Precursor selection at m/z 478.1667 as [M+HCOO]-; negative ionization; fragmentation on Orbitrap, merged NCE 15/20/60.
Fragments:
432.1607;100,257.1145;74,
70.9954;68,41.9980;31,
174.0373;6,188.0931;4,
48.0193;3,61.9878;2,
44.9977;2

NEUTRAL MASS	433.1685
FRAGMENTS	432.1607 C22H22N7OS-; 257.1145 C12H13N6O-; 41.9980 CNO-
NEUTRAL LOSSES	CH2O2 (formic acid from the adduct) to 432.1607
DIAGNOSTIC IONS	41.9980 = cyanate
FORMULA	C22H23N7OS
RDBE	15
SMILES	Cc1cc(C)n(-c2cc(NCCNC(=O)c3sc(-c4ccccc4)nc3C)ncn2)n1
